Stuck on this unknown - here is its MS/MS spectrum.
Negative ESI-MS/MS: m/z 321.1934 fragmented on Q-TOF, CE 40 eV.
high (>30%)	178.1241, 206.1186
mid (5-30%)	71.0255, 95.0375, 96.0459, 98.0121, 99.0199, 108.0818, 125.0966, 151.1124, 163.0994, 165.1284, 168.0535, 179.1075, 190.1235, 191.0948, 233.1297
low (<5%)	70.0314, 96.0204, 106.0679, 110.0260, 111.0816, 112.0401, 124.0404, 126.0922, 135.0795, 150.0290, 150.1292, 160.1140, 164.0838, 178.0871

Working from [M-H]-: M = 321.1934 + 1.0073 = 322.2007 Da.
Of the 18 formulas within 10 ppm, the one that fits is C16H26N4O3 (+0.6 ppm, RDBE 6).
How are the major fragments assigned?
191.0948 C9H11N4O-, loss of C7H14O2
190.1235 C12H16NO-, loss of C4H9N3O2
178.1241 C11H16NO-, loss of C5H9N3O2
163.0994 C8H11N4-, loss of C8H14O3
125.0966 C8H13O-, loss of C8H12N4O2
96.0459 C5H6NO-, loss of C11H19N3O2
95.0375 C3H3N4-, loss of C13H22O3
We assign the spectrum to 3-cyclohexyl-N-{[3-(dimethylamino)-1,2,4-oxadiazol-5-yl]methyl}-3-hydroxycyclobutane-1-carboxamide, formula C16H26N4O3, SMILES CN(C)c1noc(CNC(=O)C2CC(O)(C3CCCCC3)C2)n1.
